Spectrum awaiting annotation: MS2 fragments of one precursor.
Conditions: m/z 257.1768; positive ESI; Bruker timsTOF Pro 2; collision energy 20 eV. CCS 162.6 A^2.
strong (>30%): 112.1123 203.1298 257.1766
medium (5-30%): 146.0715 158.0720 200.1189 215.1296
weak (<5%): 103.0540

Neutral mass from [M+H]+: 257.1768 - 1.0073 = 256.1695 Da.
5 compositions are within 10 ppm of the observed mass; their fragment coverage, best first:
C15H20N4 +2.8 ppm, 99%
C12H21FN4O -1.6 ppm, 23%
C14H25ClN2 -4.3 ppm, 22%
C14H24O4 +8.1 ppm, 0%
Record: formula C15H20N4; mass accuracy +2.8 ppm; RDBE 8; chosen by fragment support.
Candidate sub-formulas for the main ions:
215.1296 C12H15N4+, loss of C3H6
203.1298 C11H15N4+, loss of C4H6
200.1189 C12H14N3+, loss of C3H7N
158.0720 C9H8N3+, loss of C6H13N
146.0715 C8H8N3+, loss of C7H13N
112.1123 C7H14N+, loss of C8H7N3
Taken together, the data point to CCN(Cc1ncn(-c2ccccc2)n1)CC1CC1 (C15H20N4).
